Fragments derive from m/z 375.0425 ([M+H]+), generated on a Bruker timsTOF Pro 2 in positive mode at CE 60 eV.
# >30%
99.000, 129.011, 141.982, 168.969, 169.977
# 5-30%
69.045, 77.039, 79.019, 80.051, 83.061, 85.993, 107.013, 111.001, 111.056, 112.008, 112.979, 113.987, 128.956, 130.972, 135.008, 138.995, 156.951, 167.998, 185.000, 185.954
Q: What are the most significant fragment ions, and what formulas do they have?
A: 185.000 C8H6ClO3+, 168.969 C7H2ClO3+, 156.951 C6H2ClOS+, 138.995 C7H4ClO+, 129.011 C6H6ClO+, 83.061 C4H7N2+, 79.019 C5H3O+, 69.045 C3H5N2+
Q: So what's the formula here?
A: C14H15ClN2O6S
Q: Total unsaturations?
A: 8
Q: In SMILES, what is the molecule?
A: CCc1onc(C)c1NS(=O)(=O)c1cc(OC)c(C(=O)O)cc1Cl
